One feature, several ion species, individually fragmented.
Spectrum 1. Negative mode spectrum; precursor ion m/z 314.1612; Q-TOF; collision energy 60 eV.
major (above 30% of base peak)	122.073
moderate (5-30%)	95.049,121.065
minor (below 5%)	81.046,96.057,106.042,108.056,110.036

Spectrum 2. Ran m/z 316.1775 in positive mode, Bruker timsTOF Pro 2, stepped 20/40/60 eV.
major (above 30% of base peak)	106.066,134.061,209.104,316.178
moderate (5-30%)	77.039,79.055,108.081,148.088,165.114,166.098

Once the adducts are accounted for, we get 315.1685 from 314.1612 as [M-H]-, 315.1702 from 316.1775 as [M+H]+.
Best-fit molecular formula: C16H21N5O2. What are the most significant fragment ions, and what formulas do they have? from the [M+H]+ precursor, 209.104 C9H13N4O2+; 166.098 C8H12N3O+; 134.061 C8H8NO+; 106.066 C7H8N+; 77.039 C6H5+. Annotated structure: Cc1n[nH]c(C2CCC(CNC(=O)c3cccn3C3CC3)O2)n1.
